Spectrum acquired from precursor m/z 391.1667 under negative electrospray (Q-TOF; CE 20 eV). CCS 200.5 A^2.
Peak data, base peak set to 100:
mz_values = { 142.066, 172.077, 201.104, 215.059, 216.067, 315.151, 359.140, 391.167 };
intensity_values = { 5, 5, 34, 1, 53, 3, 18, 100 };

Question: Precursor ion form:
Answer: [M-H]-
Question: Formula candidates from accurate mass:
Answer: C23H24N2O4 (+0.9 ppm), C13H22F2N8O4 (+2.0 ppm), C11H27F2N6O5P (-2.3 ppm), C12H24N8O7 (-7.2 ppm), C15H25FN4O7 (+8.3 ppm); 109 CHNOPSFCl formulas within 10 ppm
Question: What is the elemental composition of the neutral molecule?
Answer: C23H24N2O4
Question: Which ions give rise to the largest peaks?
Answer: 359.140 C22H19N2O3-; 216.067 C12H10NO3-; 201.104 C12H13N2O-
Question: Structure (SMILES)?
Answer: COC(=O)C(NC(=O)CC(C)c1c[nH]c2ccccc12)c1ccc2c(c1)CCO2
Question: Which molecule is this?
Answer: methyl 2-(2,3-dihydro-1-benzofuran-5-yl)-2-[3-(1H-indol-3-yl)butanamido]acetate
